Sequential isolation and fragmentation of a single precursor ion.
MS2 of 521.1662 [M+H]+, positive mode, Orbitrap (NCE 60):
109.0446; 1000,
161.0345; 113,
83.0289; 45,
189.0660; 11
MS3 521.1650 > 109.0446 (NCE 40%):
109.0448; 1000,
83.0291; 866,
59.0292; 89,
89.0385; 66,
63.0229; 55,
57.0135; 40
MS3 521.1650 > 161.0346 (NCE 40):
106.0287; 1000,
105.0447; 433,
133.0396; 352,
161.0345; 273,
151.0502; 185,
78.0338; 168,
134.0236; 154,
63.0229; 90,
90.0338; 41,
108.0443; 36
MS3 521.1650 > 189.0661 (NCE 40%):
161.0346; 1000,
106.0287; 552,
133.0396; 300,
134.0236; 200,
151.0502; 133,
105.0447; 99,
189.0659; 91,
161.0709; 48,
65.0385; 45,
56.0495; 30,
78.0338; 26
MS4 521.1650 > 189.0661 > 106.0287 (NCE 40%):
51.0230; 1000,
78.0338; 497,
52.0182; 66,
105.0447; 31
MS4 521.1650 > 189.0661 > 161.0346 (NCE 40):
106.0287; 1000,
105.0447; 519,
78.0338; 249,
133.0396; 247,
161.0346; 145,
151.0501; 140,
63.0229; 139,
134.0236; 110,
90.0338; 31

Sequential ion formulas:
C27H26FN4O4S+ -(C20H20N4O4S)-> C7H6F+
Q: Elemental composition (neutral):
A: C27H25FN4O4S
Q: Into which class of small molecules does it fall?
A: Benzenoids > Benzene and substituted derivatives > Benzoic acids and derivatives
Q: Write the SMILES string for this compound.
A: CCOC(=O)c1ccc(-n2cc(Cc3cnc(OCC)nc3)c(=O)nc2SCc2ccc(F)cc2)cc1
